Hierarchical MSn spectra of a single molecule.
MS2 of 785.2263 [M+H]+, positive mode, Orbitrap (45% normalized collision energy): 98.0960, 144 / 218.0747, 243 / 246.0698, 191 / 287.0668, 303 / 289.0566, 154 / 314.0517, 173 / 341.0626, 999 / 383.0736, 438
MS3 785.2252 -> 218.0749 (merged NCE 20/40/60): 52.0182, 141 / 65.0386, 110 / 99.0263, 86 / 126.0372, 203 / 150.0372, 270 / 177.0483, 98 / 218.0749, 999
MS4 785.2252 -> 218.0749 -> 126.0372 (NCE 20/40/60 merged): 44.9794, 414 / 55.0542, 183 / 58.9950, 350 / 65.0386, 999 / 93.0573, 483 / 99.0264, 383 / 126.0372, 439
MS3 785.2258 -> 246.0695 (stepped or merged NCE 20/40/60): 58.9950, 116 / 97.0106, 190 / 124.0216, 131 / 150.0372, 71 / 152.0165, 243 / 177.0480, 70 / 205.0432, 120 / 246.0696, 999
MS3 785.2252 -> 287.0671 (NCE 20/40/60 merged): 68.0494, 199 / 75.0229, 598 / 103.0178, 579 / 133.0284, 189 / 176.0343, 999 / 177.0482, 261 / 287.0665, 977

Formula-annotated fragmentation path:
C38H38ClN8O7S+ -(C27H26ClN5O7)-> C11H12N3S+
C38H38ClN8O7S+ -(C26H26ClN5O6)-> C12H12N3OS+
{"formula": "C38H37ClN8O7S", "smiles": "Cc1sc2c(c1C)C(c1ccc(Cl)cc1)=NC(CC(=O)NCCCCNC(=O)COc1cccc3c1C(=O)N(C1CCC(=O)NC1=O)C3=O)c1nnc(C)n1-2", "name": "dBET1"}
